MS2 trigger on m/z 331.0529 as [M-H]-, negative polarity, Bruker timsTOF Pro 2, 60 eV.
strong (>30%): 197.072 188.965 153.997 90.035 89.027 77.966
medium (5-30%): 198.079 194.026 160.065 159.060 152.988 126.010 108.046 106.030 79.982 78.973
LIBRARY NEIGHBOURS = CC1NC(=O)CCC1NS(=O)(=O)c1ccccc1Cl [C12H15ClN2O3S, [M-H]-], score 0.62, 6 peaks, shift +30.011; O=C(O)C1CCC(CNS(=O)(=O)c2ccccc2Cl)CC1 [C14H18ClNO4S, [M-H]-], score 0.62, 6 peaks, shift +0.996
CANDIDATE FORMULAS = C13H17ClN2O4S (+1.3 ppm), C11H10F6N2O3 (+1.9 ppm), C9H15F3N4O2S2 (+4.0 ppm), C12H6F2N8O2 (+6.0 ppm); 99 CHNOPSFCl formulas within 10 ppm
FORMULA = C13H17ClN2O4S
FRAGMENTS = 153.997 C6H4NO2S-, 78.973 HNO2S-, 77.966 NO2S-
SMILES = CC1(C)C(O)CCN1C(=O)c1ccc(S(N)(=O)=O)cc1Cl
NAME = 3-chloro-4-(3-hydroxy-2,2-dimethylpyrrolidine-1-carbonyl)benzene-1-sulfonamide
